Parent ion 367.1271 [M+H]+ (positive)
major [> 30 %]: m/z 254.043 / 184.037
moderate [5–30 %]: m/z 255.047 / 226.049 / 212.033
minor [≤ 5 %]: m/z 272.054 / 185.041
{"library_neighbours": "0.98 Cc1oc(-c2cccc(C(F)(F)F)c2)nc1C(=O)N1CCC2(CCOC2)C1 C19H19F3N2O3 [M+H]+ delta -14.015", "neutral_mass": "366.1191", "candidate_formulas": "C15H18F4N2O4 (-1.2 ppm), C18H17F3N2O3 (+1.9 ppm), C11H14F4N8O2 (+6.1 ppm), C13H18N8O3S (-6.6 ppm); 120 CHNOPSFCl formulas within 10 ppm", "formula": "C18H17F3N2O3", "fragments": "254.043 C12H7F3NO2+; 226.049 C11H7F3NO+; 212.033 C10H5F3NO+; 184.037 C9H5F3N+", "smiles": "Cc1oc(-c2cccc(C(F)(F)F)c2)nc1C(=O)N1CC(O)C2(CC2)C1", "instrument": "Bruker timsTOF Pro 2", "collision_energy": "40 eV", "ccs": "188.6"}
